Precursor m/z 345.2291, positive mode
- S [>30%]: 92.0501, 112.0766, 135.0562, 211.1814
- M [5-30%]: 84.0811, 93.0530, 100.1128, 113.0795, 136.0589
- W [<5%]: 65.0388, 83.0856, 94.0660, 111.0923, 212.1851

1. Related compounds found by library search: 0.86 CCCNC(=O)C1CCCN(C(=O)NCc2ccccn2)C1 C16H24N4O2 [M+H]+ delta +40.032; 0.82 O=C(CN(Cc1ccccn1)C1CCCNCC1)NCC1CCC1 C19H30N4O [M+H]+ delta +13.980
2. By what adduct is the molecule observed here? [M+H]+
3. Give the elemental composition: C19H28N4O2
4. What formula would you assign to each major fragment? 211.1814 C12H23N2O+, 135.0562 C7H7N2O+, 112.0766 C6H10NO+, 111.0923 C6H11N2+, 100.1128 C6H14N+, 92.0501 C6H6N+, 84.0811 C5H10N+
5. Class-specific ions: 84.0811 = tetrahydropyridinium (piperidine type)
6. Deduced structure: O=C(NC1CCCCC1)C1CCN(C(=O)NCc2ccccn2)CC1
7. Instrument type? Bruker timsTOF Pro 2
8. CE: 40 eV
9. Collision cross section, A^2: 183.0
